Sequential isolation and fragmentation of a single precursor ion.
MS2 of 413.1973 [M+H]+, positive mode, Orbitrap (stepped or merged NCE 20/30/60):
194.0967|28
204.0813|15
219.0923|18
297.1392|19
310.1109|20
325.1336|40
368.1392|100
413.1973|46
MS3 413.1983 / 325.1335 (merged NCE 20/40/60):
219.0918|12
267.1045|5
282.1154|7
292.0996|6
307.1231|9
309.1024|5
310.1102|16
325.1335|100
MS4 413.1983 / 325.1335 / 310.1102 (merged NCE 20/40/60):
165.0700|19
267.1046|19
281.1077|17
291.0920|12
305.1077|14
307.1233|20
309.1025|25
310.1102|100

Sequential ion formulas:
C25H25N4O2+, minus C3H8N2O gives C22H17N2O+, minus CH3 gives C21H14N2O+
1. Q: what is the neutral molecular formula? C25H24N4O2
2. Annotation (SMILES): CN(C)Cc1cccc(N=C(c2ccccc2)c2c(O)[nH]c3cc(C(N)=O)ccc23)c1
